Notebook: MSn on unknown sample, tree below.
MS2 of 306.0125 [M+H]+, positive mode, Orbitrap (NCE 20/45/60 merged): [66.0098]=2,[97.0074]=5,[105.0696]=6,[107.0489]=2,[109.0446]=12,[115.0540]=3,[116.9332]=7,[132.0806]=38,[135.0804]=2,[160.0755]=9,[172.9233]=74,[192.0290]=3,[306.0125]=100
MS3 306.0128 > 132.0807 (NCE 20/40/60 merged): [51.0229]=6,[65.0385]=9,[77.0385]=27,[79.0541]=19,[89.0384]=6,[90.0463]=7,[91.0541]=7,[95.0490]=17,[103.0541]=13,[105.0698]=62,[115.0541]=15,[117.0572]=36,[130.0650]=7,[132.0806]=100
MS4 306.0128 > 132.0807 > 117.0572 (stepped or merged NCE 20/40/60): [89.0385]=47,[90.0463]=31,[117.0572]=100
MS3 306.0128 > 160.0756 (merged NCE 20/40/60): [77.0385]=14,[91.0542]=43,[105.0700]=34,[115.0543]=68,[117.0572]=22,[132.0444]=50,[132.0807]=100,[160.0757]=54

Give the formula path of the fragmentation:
C14H13BrNO2+ -(C5H3BrO2)-> C9H10N+ -(CH3)-> C8H7N+
C14H13BrNO2+ -(C4H3BrO)-> C10H10NO+
Question: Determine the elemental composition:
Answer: C14H12BrNO2
Question: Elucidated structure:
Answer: c1(Br)ccc(C(=O)Nc2ccc3c(c2)CCC3)o1
